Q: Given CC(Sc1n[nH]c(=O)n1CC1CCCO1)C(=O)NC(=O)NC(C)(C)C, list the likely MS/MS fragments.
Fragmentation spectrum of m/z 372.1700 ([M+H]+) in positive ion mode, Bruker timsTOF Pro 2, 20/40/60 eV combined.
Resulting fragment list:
299.082 100 C11H15N4O4S+
256.076 32 C10H14N3O3S+
273.102 24 C10H17N4O3S+
228.081 13 C9H14N3O2S+
144.023 10 C4H6N3OS+
85.065 6 C5H9O+
172.018 4
316.107 3 C11H18N5O4S+
